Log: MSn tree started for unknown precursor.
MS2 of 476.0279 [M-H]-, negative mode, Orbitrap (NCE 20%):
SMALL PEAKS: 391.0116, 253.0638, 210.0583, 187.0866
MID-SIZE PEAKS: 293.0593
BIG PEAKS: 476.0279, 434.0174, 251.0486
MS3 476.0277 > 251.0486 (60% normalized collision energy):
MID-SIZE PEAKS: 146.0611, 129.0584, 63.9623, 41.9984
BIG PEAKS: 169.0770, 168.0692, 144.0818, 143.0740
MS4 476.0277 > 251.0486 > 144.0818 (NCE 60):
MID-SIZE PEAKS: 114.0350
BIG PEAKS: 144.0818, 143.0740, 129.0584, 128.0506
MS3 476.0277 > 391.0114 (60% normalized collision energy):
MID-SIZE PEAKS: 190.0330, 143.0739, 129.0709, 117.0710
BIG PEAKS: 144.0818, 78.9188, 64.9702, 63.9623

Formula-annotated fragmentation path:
C20H19BrN3O4S- -(C9H8BrNO)-> C11H11N2O3S- -(CHNO3S)-> C10H10N-
C20H19BrN3O4S- -(C3H3NO2)-> C17H16BrN2O2S-
FORMULA	C20H20BrN3O4S
SMILES	CC(=O)Nc1onc(C)c1-c1ccc(C)c(S(=O)(=O)NCc2ccc(Br)cc2)c1
NAME	N-[4-(3-{[(4-BROMOPHENYL)METHYL]SULFAMOYL}-4-METHYLPHENYL)-3-METHYL-1,2-OXAZOL-5-YL]ACETAMIDE
